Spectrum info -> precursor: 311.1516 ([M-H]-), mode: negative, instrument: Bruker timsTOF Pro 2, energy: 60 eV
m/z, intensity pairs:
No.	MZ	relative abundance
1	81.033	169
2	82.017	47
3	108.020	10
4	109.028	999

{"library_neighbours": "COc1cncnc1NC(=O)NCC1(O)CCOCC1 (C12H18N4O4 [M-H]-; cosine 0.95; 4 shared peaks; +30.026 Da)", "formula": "C17H20N4O2", "precursor_ion": "C17H19N4O2-", "fragments": "81.033 C5H5O-", "smiles": "COc1ncncc1NC(=O)NCC1(c2ccccc2C)CC1", "name": "1-(4-methoxypyrimidin-5-yl)-3-{[1-(2-methylphenyl)cyclopropyl]methyl}urea"}
